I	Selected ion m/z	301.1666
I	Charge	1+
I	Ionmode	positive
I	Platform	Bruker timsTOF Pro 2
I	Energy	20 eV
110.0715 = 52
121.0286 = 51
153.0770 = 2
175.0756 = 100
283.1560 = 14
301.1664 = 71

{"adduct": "[M+H]+", "formula": "C16H20N4O2", "precursor_ion": "C16H21N4O2+", "neutral_losses": "H2O (water) to 283.1560", "name": "4-(cyclopropylmethoxy)-N-[2-(4-methyl-4H-1,2,4-triazol-3-yl)ethyl]benzamide", "smiles": "Cn1cnnc1CCNC(=O)c1ccc(OCC2CC2)cc1"}
